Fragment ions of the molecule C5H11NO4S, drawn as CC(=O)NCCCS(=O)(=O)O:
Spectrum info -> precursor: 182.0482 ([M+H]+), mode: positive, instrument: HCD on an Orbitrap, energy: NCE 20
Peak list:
Tall (> 30 %): 140.037 [C3H10NO3S+]
Medium (5–30 %): 123.011 [C3H7O3S+]
Short (≤ 5 %): 182.048 [C5H12NO4S+]
